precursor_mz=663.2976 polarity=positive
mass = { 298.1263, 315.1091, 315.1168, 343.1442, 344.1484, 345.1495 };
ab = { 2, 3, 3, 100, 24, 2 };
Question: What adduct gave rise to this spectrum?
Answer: [2M+Na]+
Question: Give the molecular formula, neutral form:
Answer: C17H21FN2O3
Question: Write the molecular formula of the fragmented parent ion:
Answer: C34H42F2N4NaO6+
Question: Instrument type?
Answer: Bruker timsTOF Pro 2
Question: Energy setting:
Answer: 60 eV
Question: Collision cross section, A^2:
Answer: 243.4
